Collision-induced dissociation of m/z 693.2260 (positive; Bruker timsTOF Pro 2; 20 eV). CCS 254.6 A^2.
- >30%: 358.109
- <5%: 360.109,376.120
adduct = [2M+Na]+
formula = C17H21NO4S
fragments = 358.109 C17H21NNaO4S+
